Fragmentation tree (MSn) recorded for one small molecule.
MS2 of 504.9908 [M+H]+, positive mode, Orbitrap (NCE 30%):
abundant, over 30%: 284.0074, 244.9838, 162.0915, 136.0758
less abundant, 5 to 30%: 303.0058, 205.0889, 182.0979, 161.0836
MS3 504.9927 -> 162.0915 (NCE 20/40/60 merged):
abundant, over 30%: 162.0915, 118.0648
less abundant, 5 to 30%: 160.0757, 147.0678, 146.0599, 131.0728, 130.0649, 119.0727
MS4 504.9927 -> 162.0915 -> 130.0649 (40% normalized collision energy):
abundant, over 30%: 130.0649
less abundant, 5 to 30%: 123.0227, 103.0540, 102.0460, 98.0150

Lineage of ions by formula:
C22H20Br2FN2O+ -(C12H8Br2FN)-> C10H12NO+ -(CH4O)-> C9H8N+
Question: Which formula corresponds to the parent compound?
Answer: C22H19Br2FN2O
Question: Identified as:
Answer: P7C3-A20
Question: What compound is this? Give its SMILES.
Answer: COc1cccc(NCC(F)Cn2c3ccc(Br)cc3c3cc(Br)ccc32)c1
